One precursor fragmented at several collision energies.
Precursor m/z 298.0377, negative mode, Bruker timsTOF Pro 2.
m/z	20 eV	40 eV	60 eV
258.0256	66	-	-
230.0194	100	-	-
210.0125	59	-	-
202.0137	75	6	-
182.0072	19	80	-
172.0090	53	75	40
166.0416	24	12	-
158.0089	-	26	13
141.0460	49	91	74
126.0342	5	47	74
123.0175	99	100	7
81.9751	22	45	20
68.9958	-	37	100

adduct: [M-H]-
fragments: 258.0256 C11H5FN5S-; 68.9958 CF3-
formula: C11H8F3N5S
smiles: N#Cc1ccc(CSc2nnnn2CC(F)(F)F)cc1
